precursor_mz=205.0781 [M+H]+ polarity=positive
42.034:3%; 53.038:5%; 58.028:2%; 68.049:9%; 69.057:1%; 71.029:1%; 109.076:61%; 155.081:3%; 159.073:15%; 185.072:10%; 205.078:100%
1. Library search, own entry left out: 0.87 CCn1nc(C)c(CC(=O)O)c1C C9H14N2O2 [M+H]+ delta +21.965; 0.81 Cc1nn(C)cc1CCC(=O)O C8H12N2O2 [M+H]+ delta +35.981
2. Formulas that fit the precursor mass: C8H10F2N2O2 (-1.0 ppm), C13H13Cl (+1.2 ppm), C9H14FO2P (-3.5 ppm), C10H14ClFO (-4.4 ppm), C11H9FN2O (+4.6 ppm)
3. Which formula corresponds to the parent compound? C8H10F2N2O2
4. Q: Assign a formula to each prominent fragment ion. 185.072 C8H10FN2O2+; 159.073 C7H9F2N2+; 109.076 C6H9N2+
5. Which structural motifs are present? carboxylic acid; pyrazole
6. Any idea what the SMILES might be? Cc1nn(C(F)F)c(C)c1CC(=O)O
7. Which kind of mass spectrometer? Orbitrap ID-X
8. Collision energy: stepped or merged NCE 15/20/45/60
